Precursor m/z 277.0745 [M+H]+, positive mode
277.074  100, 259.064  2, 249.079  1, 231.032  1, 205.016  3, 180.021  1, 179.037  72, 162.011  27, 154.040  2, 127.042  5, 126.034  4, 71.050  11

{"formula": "C14H13ClN2O2", "groups": "amide, benzene ring, pyridine, aryl chloride", "smiles": "O=C(Nc1cc(Cl)c2ccccc2n1)C1CCCO1", "instrument": "Bruker timsTOF Pro 2", "collision_energy": "20/40/60 eV combined", "ccs": "159.9"}
